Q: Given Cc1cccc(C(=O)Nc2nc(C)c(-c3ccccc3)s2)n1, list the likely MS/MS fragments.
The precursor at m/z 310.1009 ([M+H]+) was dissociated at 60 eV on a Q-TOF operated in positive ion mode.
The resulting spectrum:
(92.050, 100) | (94.066, 8) | (115.055, 17) | (134.019, 2)
